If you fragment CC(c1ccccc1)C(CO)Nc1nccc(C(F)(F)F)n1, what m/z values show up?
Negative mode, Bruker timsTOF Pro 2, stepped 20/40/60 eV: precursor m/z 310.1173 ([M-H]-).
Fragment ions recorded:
[162.029, 100]|[310.117, 23]|[68.996, 8]|[92.025, 6]
CCS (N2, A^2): 166.9
